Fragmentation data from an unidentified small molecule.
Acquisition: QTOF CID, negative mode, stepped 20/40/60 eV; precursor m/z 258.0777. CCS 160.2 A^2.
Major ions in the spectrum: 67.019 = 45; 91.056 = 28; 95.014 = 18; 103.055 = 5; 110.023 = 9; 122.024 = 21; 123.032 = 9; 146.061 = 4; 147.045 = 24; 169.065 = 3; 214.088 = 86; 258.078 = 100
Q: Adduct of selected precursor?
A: [M-H]-
Q: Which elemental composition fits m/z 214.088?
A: C13H12NO2-
Q: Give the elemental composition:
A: C14H13NO4
Q: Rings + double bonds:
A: 9
Q: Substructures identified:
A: carboxylic acid; amide; benzene ring; furan
Q: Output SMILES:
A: O=C(NC(Cc1ccccc1)C(=O)O)c1ccco1
Q: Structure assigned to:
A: (2S)-2-[(furan-2-yl)formamido]-3-phenylpropanoic acid
